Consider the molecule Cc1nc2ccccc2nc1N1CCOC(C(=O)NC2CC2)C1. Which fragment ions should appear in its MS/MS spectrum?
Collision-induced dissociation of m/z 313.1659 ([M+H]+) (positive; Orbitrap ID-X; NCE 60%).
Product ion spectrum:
+++ [>30%] | 143.0600 145.0756 146.0835 184.0868 186.1024
++ [5-30%] | 159.0913 183.0789 228.1133
